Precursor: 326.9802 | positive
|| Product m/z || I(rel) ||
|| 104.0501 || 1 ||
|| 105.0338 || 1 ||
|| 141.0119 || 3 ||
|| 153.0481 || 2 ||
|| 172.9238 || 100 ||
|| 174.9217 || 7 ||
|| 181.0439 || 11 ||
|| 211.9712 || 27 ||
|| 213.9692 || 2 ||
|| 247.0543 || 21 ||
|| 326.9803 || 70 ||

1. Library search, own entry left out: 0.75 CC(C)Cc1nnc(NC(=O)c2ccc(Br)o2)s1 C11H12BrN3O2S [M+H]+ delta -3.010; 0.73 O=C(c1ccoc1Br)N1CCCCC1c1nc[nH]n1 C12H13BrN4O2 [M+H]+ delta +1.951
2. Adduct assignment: [M+H]+
3. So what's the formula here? C12H11BrN2O2S
4. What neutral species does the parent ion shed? BrH (hydrogen bromide) to 247.0543
5. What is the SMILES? Cc1csc(N(C(=O)c2ccc(Br)o2)C2CC2)n1
6. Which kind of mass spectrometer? Bruker timsTOF Pro 2
7. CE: 20 eV
8. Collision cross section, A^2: 159.8
